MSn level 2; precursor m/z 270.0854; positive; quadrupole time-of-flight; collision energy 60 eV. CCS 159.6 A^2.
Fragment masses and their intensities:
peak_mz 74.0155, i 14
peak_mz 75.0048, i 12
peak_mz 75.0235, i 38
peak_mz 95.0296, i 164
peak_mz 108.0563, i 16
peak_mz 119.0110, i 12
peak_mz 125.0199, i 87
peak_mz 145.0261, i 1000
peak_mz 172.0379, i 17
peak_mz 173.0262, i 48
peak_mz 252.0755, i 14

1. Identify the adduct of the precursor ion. [M+H]+
2. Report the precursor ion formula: C12H11F3N3O+
3. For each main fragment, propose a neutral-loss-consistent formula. 145.0261 C7H4F3+, 125.0199 C7H3F2+, 75.0235 C6H3+
4. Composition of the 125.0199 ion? C7H3F2+
5. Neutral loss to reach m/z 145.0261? C5H7N3O
6. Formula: C12H10F3N3O
7. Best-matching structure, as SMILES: Cn1ccc(NC(=O)c2cccc(C(F)(F)F)c2)n1
